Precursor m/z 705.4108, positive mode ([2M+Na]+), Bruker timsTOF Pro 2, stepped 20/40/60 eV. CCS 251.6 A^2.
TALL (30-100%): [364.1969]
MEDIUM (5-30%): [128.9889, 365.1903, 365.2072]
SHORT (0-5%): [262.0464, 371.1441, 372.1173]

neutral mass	341.2103
formula	C20H27N3O2
